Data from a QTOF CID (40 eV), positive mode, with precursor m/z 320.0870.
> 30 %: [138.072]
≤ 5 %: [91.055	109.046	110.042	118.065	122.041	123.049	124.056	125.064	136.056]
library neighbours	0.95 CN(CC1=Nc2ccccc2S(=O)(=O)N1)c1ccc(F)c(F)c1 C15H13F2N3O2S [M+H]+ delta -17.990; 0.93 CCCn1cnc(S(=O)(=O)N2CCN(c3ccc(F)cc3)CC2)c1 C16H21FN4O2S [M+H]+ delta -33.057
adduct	[M+H]+
formula	C15H14FN3O2S
precursor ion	C15H15FN3O2S+
smiles	C1(CN(C)c2ccc(F)cc2)=Nc2ccccc2S(=O)(=O)N1
